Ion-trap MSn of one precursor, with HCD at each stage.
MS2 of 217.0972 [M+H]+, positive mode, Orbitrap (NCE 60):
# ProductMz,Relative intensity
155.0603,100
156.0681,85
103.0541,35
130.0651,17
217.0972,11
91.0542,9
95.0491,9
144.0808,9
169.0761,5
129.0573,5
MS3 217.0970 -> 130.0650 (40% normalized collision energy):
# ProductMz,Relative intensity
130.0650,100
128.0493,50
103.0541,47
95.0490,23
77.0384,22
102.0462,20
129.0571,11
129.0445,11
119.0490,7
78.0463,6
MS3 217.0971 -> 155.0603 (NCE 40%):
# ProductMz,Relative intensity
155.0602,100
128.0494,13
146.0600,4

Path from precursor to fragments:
C12H13N2O2+ -(C2H6O2)-> C10H7N2+
- Formula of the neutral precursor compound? C12H12N2O2
- 2D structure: Cc1ccc(-n2nc(C(=O)O)cc2C)cc1
